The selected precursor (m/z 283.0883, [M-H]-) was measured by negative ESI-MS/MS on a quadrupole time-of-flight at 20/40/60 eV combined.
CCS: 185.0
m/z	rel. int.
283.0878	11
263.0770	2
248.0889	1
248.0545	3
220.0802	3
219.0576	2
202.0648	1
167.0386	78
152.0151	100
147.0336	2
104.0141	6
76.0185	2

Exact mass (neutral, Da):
284.0961
Assign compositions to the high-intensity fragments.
167.0386 C8H6FNO2-; 152.0151 C7H3FNO2-; 104.0141 C6H2NO-
What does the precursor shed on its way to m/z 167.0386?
C8H6N
Empirical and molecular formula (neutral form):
C16H13FN2O2
functional_groups:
amide, nitrile, benzene ring, aryl fluoride
Molecular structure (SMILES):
CC(=O)Nc1ccc(OCc2cccc(C#N)c2)c(F)c1
